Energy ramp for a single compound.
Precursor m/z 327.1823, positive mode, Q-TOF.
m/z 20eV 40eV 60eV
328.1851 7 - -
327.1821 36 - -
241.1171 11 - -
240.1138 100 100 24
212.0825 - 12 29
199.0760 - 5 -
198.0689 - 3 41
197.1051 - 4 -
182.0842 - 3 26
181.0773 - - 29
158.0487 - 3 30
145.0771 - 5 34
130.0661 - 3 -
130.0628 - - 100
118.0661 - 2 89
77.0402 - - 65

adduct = [M+H]+
fragments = 240.1138 C14H14N3O+, 212.0825 C12H10N3O+, 198.0689 C11H8N3O+, 182.0842 C12H10N2+, 181.0773 C12H9N2+, 77.0402 C6H5+
formula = C18H22N4O2
smiles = Cc1c(C2CC2)nn(-c2ccccc2)c1NC(=O)N1CCOCC1
